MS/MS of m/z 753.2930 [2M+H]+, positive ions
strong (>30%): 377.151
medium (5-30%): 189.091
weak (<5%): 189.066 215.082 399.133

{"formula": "C22H20N2O4", "smiles": "CCOc1cccc2cc(C(C)NC(=O)c3c[nH]c(=O)c4ccccc34)oc12", "instrument": "Bruker timsTOF Pro 2", "collision_energy": "20 eV", "ccs": "260.3"}
